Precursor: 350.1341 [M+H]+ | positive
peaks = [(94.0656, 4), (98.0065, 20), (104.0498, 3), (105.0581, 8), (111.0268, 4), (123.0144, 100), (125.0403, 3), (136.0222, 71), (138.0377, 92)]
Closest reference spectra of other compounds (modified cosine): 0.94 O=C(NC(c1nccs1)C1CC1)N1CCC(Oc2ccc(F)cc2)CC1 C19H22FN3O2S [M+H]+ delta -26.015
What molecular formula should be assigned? C17H20FN3O2S
Assigned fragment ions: 138.0377 C7H8NS+
Suggested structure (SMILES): CC(COc1cccc(F)c1)NC(=O)NC(c1nccs1)C1CC1
Which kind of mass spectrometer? Bruker timsTOF Pro 2
Energy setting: 60 eV
Collision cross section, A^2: 178.2
